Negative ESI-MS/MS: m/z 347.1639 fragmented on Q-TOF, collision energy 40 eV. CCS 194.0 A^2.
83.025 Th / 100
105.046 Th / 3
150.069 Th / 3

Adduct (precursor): [M-H]-
Based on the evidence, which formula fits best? C16H21FN6O2
Please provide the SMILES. Cc1nc(CN2CC(F)CC2CNC(=O)c2n[nH]c3c2CCC3)no1
